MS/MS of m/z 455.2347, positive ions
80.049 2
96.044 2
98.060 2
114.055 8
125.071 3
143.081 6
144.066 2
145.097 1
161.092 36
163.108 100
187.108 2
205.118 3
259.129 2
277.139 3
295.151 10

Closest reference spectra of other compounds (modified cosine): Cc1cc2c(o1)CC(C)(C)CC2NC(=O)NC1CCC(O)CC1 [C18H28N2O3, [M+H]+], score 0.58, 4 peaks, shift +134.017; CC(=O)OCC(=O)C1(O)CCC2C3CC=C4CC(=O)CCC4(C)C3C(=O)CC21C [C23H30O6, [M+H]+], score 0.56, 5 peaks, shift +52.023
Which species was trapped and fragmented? [M+H]+
Possible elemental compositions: C17H34N4O10 (-0.2 ppm), C27H32F2N2S (+4.4 ppm), C21H37F2O6P (-4.8 ppm); 69 CHNOPSFCl formulas within 5 ppm
Composition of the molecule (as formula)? C17H34N4O10
What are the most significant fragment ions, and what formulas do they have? 295.151 C11H23N2O7+, 163.108 C6H15N2O3+, 161.092 C6H13N2O3+
Anyone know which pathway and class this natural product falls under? Carbohydrates / Polyols / Amino cyclitols
Elucidated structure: NCC1OC(OC2C(N)CC(N)C(O)C2OC2OC(CO)C(O)C2O)C(N)C(O)C1O
Can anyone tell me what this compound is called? ribostamycin
Producing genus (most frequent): Streptomyces
Instrument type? Orbitrap ID-X
CE: NCE 30
